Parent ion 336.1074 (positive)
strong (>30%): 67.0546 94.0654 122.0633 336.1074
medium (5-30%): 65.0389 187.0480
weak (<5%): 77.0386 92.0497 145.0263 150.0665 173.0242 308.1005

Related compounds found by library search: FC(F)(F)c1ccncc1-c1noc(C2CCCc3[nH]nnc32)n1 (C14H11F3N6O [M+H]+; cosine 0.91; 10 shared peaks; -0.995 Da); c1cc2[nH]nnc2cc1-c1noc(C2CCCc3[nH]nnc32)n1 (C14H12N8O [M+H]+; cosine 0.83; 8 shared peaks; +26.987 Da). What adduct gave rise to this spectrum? [M+H]+. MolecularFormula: C15H12F3N5O. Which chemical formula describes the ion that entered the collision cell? C15H13F3N5O+. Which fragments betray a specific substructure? 77.0386 = phenyl. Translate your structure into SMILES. FC(F)(F)c1cccc(-c2noc(C3CCCc4[nH]nnc43)n2)c1. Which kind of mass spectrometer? Bruker timsTOF Pro 2. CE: 20/40/60 eV combined. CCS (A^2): 179.3.
